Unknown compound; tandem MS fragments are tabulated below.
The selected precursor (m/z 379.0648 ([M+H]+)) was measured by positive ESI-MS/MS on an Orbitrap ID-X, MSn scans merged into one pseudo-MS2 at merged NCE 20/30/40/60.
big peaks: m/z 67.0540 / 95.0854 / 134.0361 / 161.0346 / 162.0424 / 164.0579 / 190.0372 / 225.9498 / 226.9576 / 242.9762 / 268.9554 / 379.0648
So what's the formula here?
C17H19BrN2O3
Give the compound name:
N'-[(E)-(6-bromo-1,3-benzodioxol-5-yl)methylidene]-1-methylbicyclo[4.1.0]heptane-7-carbohydrazide
Which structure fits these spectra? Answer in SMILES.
CC12CCCCC1C2C(=O)NN=Cc1cc2c(cc1Br)OCO2
